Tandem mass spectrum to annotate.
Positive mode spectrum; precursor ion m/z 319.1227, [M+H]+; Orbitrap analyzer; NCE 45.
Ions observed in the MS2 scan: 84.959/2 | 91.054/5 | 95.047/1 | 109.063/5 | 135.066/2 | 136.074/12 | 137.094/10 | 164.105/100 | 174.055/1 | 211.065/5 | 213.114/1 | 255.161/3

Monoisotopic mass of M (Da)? 318.1150. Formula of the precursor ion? C15H19N4O2S+. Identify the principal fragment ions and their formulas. 164.105 C8H12N4+; 137.094 C7H11N3+; 136.074 C6H8N4+; 109.063 C5H7N3+; 91.054 C7H7+. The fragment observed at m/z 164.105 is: C8H12N4+. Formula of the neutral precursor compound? C15H18N4O2S. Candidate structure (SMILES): O=S(=O)(Cc1ccccc1)Nc1cnc(N2CCCC2)nc1.
